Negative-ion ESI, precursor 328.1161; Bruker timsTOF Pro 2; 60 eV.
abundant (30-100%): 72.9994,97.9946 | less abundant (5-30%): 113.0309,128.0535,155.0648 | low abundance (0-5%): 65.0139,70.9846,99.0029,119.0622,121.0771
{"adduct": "[M-H]-", "formula": "C14H23N3O2S2", "smiles": "CC(C)Cc1cnc(NC(=O)N2CCS(=O)C(C)(C)C2)s1"}
